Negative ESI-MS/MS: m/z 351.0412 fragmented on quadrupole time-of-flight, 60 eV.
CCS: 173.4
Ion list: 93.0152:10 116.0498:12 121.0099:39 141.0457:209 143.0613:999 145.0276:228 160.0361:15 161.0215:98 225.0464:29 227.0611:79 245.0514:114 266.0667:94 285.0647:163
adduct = [M-H]-
fragments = 145.0276 C7H4F3-, 143.0613 C9H7N2-, 141.0457 C9H5N2-
formula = C16H11F3N2O2S
groups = aniline nitrogen; sulfonamide; benzene ring; pyridine; trifluoromethyl
smiles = c12cccnc1ccc(NS(=O)(=O)c1cccc(C(F)(F)F)c1)c2
